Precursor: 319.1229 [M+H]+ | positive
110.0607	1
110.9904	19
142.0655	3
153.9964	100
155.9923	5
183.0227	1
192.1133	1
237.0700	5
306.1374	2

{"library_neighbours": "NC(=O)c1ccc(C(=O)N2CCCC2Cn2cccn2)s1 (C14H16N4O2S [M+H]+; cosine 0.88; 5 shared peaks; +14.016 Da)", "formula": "C15H18N4O2S", "fragments": "237.0700 C11H13N2O2S+, 153.9964 C6H4NO2S+, 110.9904 C5H3OS+", "rdbe": "9", "smiles": "Cc1cnn(C2CCCN(C(=O)c3ccc(C(N)=O)s3)C2)c1", "instrument": "Bruker timsTOF Pro 2", "collision_energy": "40 eV", "ccs": "175.4"}
